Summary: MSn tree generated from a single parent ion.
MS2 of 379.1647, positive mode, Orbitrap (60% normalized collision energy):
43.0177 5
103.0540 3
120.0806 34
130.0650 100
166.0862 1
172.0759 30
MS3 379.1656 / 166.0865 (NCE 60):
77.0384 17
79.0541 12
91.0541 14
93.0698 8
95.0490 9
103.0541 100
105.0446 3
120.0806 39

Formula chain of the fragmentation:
C22H23N2O4+, minus C13H11NO2 gives C9H12NO2+
Adduct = [M+H]+
Formula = C22H22N2O4
Class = Carboxylic acids and derivatives / Amino acids, peptides, and analogues
Smiles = CC(=O)c1cn(CCC(=O)NC(Cc2ccccc2)C(=O)O)c2ccccc12
Name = EiM08-13451
